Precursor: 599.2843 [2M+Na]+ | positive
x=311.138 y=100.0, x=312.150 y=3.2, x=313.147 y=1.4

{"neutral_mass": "288.1474", "formula": "C16H20N2O3", "precursor_ion": "C32H40N4NaO6+", "instrument": "Bruker timsTOF Pro 2", "collision_energy": "40 eV", "ccs": "245.9"}
